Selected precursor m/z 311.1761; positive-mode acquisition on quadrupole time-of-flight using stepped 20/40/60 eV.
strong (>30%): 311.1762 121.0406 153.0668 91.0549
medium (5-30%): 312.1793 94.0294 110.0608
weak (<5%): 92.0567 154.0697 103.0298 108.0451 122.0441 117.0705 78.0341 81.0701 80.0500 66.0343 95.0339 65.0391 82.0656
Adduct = [M+H]+
Neutral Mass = 310.1681
Precursor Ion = C19H23N2O2+
Fragments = 153.0668 C7H9N2O2+, 121.0406 C6H5N2O+, 91.0549 C7H7+
Diagnostic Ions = 91.0549 = benzyl/tropylium
Formula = C19H22N2O2
Rdbe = 10
Groups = amide; benzene ring; pyridine
Smiles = c1(=O)cccc(C(=O)NC(c2ccccc2)C2CCCC2)n1C
Name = N-[cyclopentyl(phenyl)methyl]-1-methyl-6-oxo-1,6-dihydropyridine-2-carboxamide
